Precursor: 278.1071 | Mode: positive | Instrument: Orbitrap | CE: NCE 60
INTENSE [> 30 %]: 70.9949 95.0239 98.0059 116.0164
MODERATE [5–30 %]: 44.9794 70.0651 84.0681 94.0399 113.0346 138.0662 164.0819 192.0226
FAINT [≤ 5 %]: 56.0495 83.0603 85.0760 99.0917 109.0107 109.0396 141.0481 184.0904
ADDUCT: [M+H]+
NEUTRAL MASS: 277.0997
FORMULA: C12H15N5OS
FRAGMENTS: 164.0819 C8H10N3O+; 138.0662 C6H8N3O+; 98.0059 C4H4NS+; 95.0239 C4H3N2O+; 94.0399 C4H4N3+
SMILES: O=C(c1ccn[nH]1)N1CCN(Cc2cscn2)CC1
